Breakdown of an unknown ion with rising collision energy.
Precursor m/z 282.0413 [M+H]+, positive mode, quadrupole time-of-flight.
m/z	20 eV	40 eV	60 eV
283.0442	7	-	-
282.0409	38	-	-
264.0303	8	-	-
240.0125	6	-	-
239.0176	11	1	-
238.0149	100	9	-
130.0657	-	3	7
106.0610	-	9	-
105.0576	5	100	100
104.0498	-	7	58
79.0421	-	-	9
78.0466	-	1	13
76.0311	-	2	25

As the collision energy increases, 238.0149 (C8H7F3NO2S+) gives way to 105.0576 (C7H7N+) as the dominant ion.
Main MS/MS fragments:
238.0149 C8H7F3NO2S+; 105.0576 C7H7N+; 104.0498 C7H6N+; 78.0466 C6H6+; 76.0311 C6H4+
Elemental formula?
C10H10F3NO3S
Structure, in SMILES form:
O=S(=O)(c1ccc(N2CC(O)C2)cc1)C(F)(F)F
